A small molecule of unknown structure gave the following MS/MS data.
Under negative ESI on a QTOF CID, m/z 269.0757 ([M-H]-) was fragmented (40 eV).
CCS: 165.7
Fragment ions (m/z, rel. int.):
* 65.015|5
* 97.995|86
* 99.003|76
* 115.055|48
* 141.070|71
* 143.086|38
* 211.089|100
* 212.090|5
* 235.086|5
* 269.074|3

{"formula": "C15H14N2OS", "smiles": "O=C(Nc1nccs1)C1CC12CCc1ccccc12"}
